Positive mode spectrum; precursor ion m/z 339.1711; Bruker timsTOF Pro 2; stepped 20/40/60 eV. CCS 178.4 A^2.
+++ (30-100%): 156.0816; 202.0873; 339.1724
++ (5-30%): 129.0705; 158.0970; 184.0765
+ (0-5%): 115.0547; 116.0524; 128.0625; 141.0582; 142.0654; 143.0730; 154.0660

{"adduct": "[M+H]+", "formula": "C20H22N2O3", "fragments": "202.0873 C12H12NO2+, 184.0765 C12H10NO+, 158.0970 C11H12N+, 156.0816 C11H10N+, 141.0582 C10H7N+", "groups": "ester; lactam; benzene ring; pyridine", "smiles": "C1(=O)CC(COC(=O)c2cc3ccc(C)cc3nc2C)CN1C1CC1"}
